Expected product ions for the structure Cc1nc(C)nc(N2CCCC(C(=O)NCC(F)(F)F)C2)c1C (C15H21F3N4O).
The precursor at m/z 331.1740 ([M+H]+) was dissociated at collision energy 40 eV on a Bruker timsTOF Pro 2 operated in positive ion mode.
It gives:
1) 82.065,0.02
2) 84.081,0.03
3) 98.060,0.05
4) 121.076,0.03
5) 123.092,0.08
6) 138.103,0.07
7) 139.087,0.06
8) 150.102,0.09
9) 151.110,0.03
10) 162.103,0.03
11) 164.118,0.03
12) 166.048,0.02
13) 176.119,0.03
14) 180.064,0.04
15) 194.079,0.04
16) 204.150,0.06
17) 206.166,0.04
18) 232.145,0.05
19) 249.121,0.05
20) 331.175,1.00
CCS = 168.7
